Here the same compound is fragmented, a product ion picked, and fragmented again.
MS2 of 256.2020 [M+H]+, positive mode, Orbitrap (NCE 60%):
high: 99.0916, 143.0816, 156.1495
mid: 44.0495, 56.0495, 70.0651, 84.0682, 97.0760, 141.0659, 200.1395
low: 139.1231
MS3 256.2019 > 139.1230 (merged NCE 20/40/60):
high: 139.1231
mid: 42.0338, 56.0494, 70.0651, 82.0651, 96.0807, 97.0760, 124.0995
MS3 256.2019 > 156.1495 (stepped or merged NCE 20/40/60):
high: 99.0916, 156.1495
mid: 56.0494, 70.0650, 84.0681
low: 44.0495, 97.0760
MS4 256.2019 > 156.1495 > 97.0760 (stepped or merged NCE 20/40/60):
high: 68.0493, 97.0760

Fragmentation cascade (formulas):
C13H26N3O2+ -(C5H11NO2)-> C8H15N2+
C13H26N3O2+ -(C5H8O2)-> C8H18N3+ -(C3H9N)-> C5H9N2+
Formula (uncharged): C13H25N3O2
Q: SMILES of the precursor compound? CC(C)(C)OC(=O)N1CCN(CC2CNC2)CC1
